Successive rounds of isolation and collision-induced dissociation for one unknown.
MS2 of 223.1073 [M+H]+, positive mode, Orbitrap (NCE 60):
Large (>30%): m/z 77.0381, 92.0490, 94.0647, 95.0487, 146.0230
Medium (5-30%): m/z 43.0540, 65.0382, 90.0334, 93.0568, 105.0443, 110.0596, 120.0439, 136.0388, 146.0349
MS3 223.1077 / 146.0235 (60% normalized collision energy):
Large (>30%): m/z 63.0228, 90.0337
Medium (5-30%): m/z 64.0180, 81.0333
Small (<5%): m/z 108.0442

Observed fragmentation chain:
C11H15N2O3+, minus C3H11NO gives C8H4NO2+
Q: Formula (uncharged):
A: C11H14N2O3
Q: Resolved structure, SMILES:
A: CC(C)NC(=O)Nc1cccc(C(=O)O)c1
Q: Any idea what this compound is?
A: 3-{[(propan-2-yl)carbamoyl]amino}benzoic acid
